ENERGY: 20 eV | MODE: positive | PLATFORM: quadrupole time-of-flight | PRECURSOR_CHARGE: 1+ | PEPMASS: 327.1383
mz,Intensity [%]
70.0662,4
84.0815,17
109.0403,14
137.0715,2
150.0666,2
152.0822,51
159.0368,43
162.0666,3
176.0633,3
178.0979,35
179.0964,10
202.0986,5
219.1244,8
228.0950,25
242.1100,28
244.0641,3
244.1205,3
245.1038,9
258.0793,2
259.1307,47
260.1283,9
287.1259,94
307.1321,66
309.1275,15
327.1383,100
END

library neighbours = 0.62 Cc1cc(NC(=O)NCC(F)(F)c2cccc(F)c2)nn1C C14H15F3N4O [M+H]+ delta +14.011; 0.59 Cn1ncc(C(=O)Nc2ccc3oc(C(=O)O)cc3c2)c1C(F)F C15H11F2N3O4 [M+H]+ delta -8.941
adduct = [M+H]+
candidate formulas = C13H16F2N6O2 (+2.3 ppm), C13H24F2N2OS2 (+3.7 ppm), C21H17F3 (+8.5 ppm); 54 CHNOPSFCl formulas within 10 ppm
formula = C13H16F2N6O2
fragments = 307.1321 C13H16FN6O2+, 287.1259 C13H15N6O2+, 152.0822 C7H10N3O+
rdbe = 8
smiles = Cc1cc(C(=O)N2CCCCC2c2nc(=O)[nH][nH]2)nn1C(F)F
